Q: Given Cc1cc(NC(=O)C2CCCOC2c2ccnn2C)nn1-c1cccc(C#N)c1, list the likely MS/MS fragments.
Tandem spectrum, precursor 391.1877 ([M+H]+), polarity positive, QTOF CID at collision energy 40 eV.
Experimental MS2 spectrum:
+++ (over 30%): [167.119 [C9H15N2O+], 225.078 [C12H9N4O+]]
++ (5 to 30%): [95.061 [C5H7N2+], 121.077 [C7H9N2+], 133.076 [C8H9N2+], 147.092 [C9H11N2+], 149.108 [C9H13N2+], 165.067 [C8H9N2O2+], 165.103 [C9H13N2O+], 175.087 [C10H11N2O+], 193.098 [C10H13N2O2+], 199.098 [C11H11N4+], 209.083 [C12H9N4+], 291.134 [C16H15N6+]]
+ (up to 5%): [83.061 [C4H7N2+], 149.071 [C8H9N2O+]]
CCS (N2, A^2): 185.4
